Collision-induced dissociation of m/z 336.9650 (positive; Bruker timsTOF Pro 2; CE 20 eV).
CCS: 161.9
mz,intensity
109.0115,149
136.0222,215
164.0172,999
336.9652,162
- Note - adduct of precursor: [M+H]+
- What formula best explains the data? C13H9BrN2O2S
- Give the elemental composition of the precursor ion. C13H10BrN2O2S+
- Note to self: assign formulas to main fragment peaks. 164.0172 C8H6NOS+; 136.0222 C7H6NS+
- Give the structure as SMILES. c1(=O)ccc(Br)cn1Cc1coc(-c2cccs2)n1
